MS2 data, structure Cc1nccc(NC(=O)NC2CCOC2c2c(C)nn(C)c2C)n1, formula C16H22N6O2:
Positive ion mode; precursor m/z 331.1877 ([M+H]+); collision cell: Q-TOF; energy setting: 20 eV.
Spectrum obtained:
86.060	2
110.071	12
111.092	49
136.051	17
196.145	17
207.160	12
221.104	100
222.124	36
236.139	26
331.187	21
